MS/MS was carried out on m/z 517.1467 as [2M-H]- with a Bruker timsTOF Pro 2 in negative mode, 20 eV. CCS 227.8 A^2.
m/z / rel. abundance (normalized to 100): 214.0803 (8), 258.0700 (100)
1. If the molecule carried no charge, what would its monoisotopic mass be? 259.0768
2. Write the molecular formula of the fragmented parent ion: C20H21F4N6O6-
3. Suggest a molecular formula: C10H11F2N3O3
4. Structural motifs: carboxylic acid, amide, pyrazole
5. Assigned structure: O=C(CC1CC(F)(F)C1)Nc1cc(C(=O)O)[nH]n1
6. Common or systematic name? 3-[2-(3,3-difluorocyclobutyl)acetamido]-1H-pyrazole-5-carboxylic acid
